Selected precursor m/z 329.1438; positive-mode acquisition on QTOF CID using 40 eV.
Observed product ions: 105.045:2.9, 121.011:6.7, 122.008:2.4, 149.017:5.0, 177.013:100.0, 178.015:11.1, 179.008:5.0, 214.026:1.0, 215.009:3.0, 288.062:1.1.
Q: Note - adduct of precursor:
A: [M+H]+
Q: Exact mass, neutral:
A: 328.1358
Q: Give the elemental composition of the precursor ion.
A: C17H21N4OS+
Q: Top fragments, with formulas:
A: 177.013 C8H5N2OS+; 149.017 C7H5N2S+
Q: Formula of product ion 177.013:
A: C8H5N2OS+
Q: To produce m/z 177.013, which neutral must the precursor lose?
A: C9H16N2
Q: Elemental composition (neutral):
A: C17H20N4OS
Q: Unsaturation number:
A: 10
Q: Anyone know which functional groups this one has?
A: amide, tertiary amine, piperazine, thiophene, pyrazole, alkyne
Q: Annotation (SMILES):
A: C#CC(C)(C)N1CCN(C(=O)c2ccc(-c3cc[nH]n3)s2)CC1
